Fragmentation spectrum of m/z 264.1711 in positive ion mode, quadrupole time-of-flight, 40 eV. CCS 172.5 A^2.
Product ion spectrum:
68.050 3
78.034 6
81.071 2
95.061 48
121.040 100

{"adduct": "[M+H]+", "neutral_mass": "263.1634", "precursor_ion": "C14H22N3O2+", "fragments": "121.040 C6H5N2O+, 95.061 C5H7N2+, 78.034 C5H4N+", "formula": "C14H21N3O2", "rdbe": "6", "groups": "urea; pyridine", "smiles": "C1(NC(=O)Nc2cccnc2)CC(OCC)C1(C)C"}
